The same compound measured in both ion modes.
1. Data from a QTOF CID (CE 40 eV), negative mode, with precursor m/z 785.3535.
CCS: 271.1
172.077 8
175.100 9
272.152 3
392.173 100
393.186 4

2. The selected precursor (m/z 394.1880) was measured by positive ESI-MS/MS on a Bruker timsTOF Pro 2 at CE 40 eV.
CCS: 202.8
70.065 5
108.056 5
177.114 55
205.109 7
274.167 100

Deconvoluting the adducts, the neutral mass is 393.1804 from 785.3535 as [2M-H]-; 393.1807 from 394.1880 as [M+H]+.
Formula	C21H23N5O3
Fragments	from the [M+H]+ precursor, 274.167 C14H20N5O+, 205.109 C10H13N4O+, 177.114 C9H13N4+, 70.065 C4H8N+
Smiles	CC(C)c1nnc2ccc(NC(=O)C3CCCN3C(=O)c3ccccc3O)cn12
